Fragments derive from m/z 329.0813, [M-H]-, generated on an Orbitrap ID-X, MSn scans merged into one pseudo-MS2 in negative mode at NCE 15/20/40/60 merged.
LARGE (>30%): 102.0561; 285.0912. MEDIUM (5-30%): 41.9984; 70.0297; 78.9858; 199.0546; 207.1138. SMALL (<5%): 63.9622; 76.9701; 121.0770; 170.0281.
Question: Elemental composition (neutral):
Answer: C13H18N2O6S
Question: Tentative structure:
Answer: COC(C)(C(=O)O)C(=O)NCc1ccccc1NS(C)(=O)=O
